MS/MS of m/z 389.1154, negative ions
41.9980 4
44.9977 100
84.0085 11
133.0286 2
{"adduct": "[M+HCOO]-", "neutral_mass": "344.1172", "candidate_formulas": "C18H17FN2O4 (-0.1 ppm), C15H21ClF4O2 (+1.7 ppm), C11H14F6N6 (-3.5 ppm); 44 CHNOPSFCl formulas within 5 ppm", "formula": "C18H17FN2O4", "precursor_ion": "C19H18FN2O6-", "fragments": "84.0085 C3H2NO2-, 41.9980 CNO-", "diagnostic_ions": "41.9980 = cyanate", "smiles": "O=C(NCc1ccc(F)cc1)NCC(O)c1ccc(-c2ccco2)o1", "instrument": "Orbitrap ID-X", "collision_energy": "NCE 60"}
